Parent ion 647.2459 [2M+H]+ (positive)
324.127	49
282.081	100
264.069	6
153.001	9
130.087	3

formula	C16H21NO4S
rdbe	7
smiles	CC(C)S(=O)c1ccc(C(=O)N2CCC(C)(C(=O)O)C2)cc1
instrument	Bruker timsTOF Pro 2
collision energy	40 eV
ccs	242.6
